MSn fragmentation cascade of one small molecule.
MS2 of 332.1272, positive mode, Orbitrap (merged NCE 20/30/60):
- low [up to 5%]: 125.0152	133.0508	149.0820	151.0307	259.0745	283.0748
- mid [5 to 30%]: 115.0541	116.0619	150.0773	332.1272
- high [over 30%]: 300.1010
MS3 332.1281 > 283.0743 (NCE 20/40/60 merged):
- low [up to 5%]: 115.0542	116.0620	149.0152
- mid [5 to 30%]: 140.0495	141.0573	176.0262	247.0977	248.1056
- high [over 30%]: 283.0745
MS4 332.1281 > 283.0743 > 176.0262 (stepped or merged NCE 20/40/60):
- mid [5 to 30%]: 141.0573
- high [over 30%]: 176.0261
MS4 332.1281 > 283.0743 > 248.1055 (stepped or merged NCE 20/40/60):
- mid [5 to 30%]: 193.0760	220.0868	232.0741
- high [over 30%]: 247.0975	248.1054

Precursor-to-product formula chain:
C16H19ClN5O+ -(CH7NO)-> C15H12ClN4+ -(Cl)-> C15H12N4+
Ion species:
[M+H]+
What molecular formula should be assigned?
C16H18ClN5O
Molecular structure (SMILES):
COC(C)(CNc1ncnc2c1cnn2C)c1cccc(Cl)c1
